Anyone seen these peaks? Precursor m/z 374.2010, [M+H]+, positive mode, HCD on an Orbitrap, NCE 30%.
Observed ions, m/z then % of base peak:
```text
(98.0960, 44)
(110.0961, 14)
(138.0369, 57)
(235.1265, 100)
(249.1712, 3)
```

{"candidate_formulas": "C19H27N5OS (+0.2 ppm), C14H30F2N3O4P (-1.3 ppm), C14H22F3N9 (-3.5 ppm); 28 CHNOPSFCl formulas within 5 ppm", "formula": "C19H27N5OS", "smiles": "COc1nccnc1N(C)CC1CCN(Cc2nc3c(s2)CCC3)CC1"}
